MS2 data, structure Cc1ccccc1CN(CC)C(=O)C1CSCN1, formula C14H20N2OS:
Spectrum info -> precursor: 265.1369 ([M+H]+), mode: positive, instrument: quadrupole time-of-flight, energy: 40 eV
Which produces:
msms = [(77.039,10),(79.054,11),(88.021,3),(103.054,9),(105.070,100)]
